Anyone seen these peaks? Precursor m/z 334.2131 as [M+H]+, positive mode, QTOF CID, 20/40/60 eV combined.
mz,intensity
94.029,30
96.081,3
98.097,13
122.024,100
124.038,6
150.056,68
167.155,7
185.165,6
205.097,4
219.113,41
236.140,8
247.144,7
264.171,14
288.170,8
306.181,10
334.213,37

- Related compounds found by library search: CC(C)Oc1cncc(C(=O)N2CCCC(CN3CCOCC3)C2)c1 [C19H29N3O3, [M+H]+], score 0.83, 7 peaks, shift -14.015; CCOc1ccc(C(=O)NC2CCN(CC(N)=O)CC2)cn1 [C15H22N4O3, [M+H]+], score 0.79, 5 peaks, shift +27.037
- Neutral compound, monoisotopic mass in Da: 333.2052
- Anyone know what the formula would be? C18H27N3O3
- Fragment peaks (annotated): 219.113 C12H15N2O2+; 150.056 C8H8NO2+; 122.024 C6H4NO2+
- Present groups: amide, pyridine, piperidine
- What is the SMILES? CCOc1ncccc1C(=O)N1CCCC(CNC(=O)C(C)C)C1
